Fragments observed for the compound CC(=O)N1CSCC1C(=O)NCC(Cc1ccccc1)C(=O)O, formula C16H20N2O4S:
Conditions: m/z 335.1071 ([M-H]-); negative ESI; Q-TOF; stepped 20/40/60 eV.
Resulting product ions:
# INTENSE, > 30 %
127.051 / 289.120 / 335.107
# MODERATE, 5–30 %
102.001 / 161.060 / 173.039 / 178.087
# FAINT, ≤ 5 %
84.045 / 85.040 / 131.028 / 293.096
CCS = 192.7
